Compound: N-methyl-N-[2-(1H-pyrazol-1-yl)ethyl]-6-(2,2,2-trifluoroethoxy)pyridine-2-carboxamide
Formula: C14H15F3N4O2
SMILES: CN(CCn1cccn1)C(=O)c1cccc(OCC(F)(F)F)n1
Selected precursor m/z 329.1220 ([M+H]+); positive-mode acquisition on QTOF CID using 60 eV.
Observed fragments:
93.022 100
95.037 4
128.031 6
149.022 2
176.032 65
177.066 6
194.044 4
261.085 3
Collision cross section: 169.5
